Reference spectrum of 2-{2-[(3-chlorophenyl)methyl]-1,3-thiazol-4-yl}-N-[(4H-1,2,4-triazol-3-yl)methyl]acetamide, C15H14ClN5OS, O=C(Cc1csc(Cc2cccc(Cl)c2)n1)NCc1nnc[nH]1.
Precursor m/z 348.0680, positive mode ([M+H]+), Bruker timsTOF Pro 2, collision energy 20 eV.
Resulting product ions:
m/z	348.0680	250.0089	99.0670	249.0242	330.0566	222.0135	82.0398	70.0398
RelativeIntensity	999	871	741	224	136	127	36	28
annotation	C15H15ClN5OS+	C12H9ClNOS+	C3H7N4+	C12H10ClN2S+	C15H13ClN5S+	C11H9ClNS+	C3H4N3+	C2H4N3+
Collision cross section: 183.7
